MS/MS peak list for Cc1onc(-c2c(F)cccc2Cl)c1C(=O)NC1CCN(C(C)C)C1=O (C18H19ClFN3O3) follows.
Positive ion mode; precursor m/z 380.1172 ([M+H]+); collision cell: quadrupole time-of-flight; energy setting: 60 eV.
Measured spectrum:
84.0450|6;132.0252|3;133.0333|4;140.9909|30;168.0021|100;195.0124|4;195.9969|62
Ion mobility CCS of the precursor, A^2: 183.2
